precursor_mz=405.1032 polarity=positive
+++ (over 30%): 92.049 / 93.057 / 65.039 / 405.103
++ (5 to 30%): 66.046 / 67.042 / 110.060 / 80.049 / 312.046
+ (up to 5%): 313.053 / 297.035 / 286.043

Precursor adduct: [M+H]+. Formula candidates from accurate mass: C21H14ClFN6 (+1.7 ppm), C16H19F3N4OS2 (+1.7 ppm), C11H21ClN4O10 (+3.2 ppm), C13H18ClFN8O2S (+3.3 ppm), C11H14F2N10O3S (+5.0 ppm); 111 CHNOPSFCl formulas within 5 ppm. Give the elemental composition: C21H14ClFN6. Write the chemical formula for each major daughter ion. 312.046 C15H8ClFN5+, 297.035 C15H7ClFN4+, 92.049 C6H6N+, 80.049 C5H6N+. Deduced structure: N#Cc1cnc2cnc(NCc3cccnc3)cc2c1Nc1ccc(F)c(Cl)c1. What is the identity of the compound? Tpl2 Kinase Inhibitor. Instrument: Orbitrap ID-X, MSn scans merged into one pseudo-MS2. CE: merged NCE 20/40/45/60.
